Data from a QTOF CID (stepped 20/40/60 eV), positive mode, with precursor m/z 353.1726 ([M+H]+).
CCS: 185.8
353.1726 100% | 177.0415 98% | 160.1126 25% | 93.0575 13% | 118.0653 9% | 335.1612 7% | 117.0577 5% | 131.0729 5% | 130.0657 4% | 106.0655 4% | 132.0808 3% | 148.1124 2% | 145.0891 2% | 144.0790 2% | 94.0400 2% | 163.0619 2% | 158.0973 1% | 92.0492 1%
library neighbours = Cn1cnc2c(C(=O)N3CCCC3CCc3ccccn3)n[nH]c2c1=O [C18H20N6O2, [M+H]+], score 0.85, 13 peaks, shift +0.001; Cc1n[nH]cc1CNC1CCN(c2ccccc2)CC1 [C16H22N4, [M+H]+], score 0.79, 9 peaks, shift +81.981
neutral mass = 352.1648
formula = C18H20N6O2
groups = amide, pyridine, pyrrolidine, pyrazole, pyrimidine
smiles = Cn1nc(C(=O)N2CCCC2CCc2ccccn2)c2nc[nH]c(=O)c21
